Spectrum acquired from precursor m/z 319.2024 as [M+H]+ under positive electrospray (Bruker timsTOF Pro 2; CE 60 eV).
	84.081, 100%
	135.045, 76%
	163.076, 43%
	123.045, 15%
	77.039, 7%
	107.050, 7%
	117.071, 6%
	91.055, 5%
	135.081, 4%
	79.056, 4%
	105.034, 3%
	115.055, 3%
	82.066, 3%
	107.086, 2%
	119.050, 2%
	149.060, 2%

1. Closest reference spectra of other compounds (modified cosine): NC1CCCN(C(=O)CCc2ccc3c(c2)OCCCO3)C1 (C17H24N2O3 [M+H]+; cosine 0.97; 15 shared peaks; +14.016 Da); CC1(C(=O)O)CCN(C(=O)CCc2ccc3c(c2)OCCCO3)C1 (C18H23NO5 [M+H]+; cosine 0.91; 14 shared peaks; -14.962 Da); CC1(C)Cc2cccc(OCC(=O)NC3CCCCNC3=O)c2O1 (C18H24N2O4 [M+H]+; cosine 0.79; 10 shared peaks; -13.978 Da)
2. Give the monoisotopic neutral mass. 318.1943
3. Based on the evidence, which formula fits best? C18H26N2O3
4. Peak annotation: 163.076 C10H11O2+; 135.045 C8H7O2+; 123.045 C7H7O2+; 84.081 C5H10N+; 77.039 C6H5+
5. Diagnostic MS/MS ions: 107.050 = hydroxybenzyl; 91.055 = benzyl/tropylium; 84.081 = tetrahydropyridinium (piperidine type); 77.039 = phenyl
6. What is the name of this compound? 3-(3,4-dihydro-2H-1,5-benzodioxepin-7-yl)-1-[3-(methylamino)piperidin-1-yl]propan-1-one
7. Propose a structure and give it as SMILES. CNC1CCCN(C(=O)CCc2ccc3c(c2)OCCCO3)C1
